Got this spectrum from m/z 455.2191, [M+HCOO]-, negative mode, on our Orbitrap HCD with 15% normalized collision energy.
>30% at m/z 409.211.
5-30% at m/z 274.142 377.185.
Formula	C24H30N2O4
Smiles	COC(=O)C(CC(C)C)NC(=O)C(Cc1ccccc1)NC(=O)c1ccc(C)cc1
